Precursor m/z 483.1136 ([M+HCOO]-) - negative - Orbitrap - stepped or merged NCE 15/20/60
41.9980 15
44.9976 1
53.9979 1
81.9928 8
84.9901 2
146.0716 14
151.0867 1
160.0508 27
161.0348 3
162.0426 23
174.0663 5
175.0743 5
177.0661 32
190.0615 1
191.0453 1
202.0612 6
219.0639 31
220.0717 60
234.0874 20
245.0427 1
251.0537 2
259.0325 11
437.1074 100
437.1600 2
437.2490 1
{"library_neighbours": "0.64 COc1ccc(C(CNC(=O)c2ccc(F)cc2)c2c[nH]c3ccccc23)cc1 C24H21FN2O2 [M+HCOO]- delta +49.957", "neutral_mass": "438.1151", "formula": "C19H17F3N4O5", "fragments": "437.1074 C19H16F3N4O5-; 234.0874 C11H12N3O3-; 220.0717 C10H10N3O3-", "smiles": "COc1c(C)cnc2c1c(=O)n(CC(=O)Nc1ccc(OC(F)(F)F)cc1)c(=O)n2C"}
